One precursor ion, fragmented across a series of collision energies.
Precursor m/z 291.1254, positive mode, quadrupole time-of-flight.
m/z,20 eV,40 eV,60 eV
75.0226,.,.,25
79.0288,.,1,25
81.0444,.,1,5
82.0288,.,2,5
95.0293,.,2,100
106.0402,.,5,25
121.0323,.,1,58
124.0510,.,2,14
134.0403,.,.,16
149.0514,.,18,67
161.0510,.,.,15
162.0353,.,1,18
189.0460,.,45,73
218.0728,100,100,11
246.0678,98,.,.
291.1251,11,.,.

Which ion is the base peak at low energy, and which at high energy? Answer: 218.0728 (C11H9FN3O+) and 95.0293 (C6H4F+), respectively.
adduct	[M+H]+
fragments	246.0678 C12H9FN3O2+; 218.0728 C11H9FN3O+; 189.0460 C10H6FN2O+; 161.0510 C9H6FN2+; 124.0510 C5H6N3O+; 106.0402 C5H4N3+; 95.0293 C6H4F+; 79.0288 C4H3N2+
formula	C14H15FN4O2
smiles	CCNC(=O)CNc1nccc(Oc2ccc(F)cc2)n1
